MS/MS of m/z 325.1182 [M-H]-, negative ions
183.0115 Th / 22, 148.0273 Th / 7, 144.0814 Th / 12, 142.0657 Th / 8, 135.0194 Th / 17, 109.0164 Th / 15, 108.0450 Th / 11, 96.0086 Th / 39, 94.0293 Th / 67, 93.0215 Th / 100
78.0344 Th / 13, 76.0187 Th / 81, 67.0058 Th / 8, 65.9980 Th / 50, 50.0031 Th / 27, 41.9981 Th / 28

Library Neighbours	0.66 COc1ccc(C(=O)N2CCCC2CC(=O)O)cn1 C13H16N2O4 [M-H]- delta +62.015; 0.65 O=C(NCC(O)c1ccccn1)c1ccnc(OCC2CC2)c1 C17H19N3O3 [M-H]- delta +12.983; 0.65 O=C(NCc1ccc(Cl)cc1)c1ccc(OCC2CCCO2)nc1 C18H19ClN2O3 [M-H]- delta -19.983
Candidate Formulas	C13H19ClN6O2 (-1.0 ppm), C9H17F3N8S (+1.8 ppm), C18H18N2O4 (-3.6 ppm); 27 CHNOPSFCl formulas within 5 ppm
Formula	C18H18N2O4
Diagnostic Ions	41.9981 = cyanate
Smiles	COc1cc(C(=O)O)nc(C(=O)NCC2(c3ccccc3)CC2)c1
Instrument	Orbitrap ID-X
Collision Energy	NCE 60
